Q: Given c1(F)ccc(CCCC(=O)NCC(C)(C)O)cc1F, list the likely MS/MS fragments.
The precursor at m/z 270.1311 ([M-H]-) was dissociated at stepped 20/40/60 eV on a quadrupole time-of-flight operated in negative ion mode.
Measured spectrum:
**weak, 0-5%** 70.030 [C3H4NO-],84.047 [C4H6NO-],198.075 [C10H10F2NO-],199.080
**medium, 5-30%** 72.045 [C3H6NO-],114.057 [C5H8NO2-],142.087 [C7H12NO2-],254.099 [C13H14F2NO2-]
**strong, 30-100%** 127.036 [C7H5F2-],130.088 [C6H12NO2-],270.131 [C14H18F2NO2-]
